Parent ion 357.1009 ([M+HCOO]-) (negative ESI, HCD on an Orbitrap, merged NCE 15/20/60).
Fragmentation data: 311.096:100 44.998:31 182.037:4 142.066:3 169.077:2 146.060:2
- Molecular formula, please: C18H17ClN2O
- Which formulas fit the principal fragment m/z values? 311.096 C18H16ClN2O-
- Which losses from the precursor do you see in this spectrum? CH2O2 (formic acid from the adduct) to 311.096
- Unsaturation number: 11
- What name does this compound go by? N-[(3-CHLOROPHENYL)METHYL]-3-(1H-INDOL-6-YL)PROPANAMIDE
- SMILES: O=C(CCc1ccc2cc[nH]c2c1)NCc1cccc(Cl)c1
